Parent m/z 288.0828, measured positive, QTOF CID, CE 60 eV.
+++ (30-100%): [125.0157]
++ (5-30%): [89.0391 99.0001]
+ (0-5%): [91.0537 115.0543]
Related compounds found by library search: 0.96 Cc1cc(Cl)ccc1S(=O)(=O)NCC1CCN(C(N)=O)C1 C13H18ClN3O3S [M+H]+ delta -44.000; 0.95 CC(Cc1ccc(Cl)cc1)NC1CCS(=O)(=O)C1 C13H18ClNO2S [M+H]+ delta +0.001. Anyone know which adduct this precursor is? [M+H]+. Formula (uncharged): C13H18ClNO2S. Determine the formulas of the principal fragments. 125.0157 C7H6Cl+; 89.0391 C7H5+. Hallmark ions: 125.0157 = chlorobenzyl. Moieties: sulfone, tertiary amine, benzene ring, aryl chloride. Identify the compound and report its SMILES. O=S1(=O)CCN(CCCc2ccc(Cl)cc2)CC1.
